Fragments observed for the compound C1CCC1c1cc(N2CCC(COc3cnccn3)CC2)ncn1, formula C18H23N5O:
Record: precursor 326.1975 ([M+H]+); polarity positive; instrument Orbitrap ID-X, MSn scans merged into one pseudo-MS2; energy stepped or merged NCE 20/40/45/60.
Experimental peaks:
- above 30% of base peak: 202.1338 [C12H16N3+],326.1976 [C18H24N5O+],298.1663 [C16H20N5O+],134.0712 [C7H8N3+],78.0337
- 5-30%: 230.1653 [C14H20N3+],51.0229 [C4H3+],148.0867 [C8H10N3+]
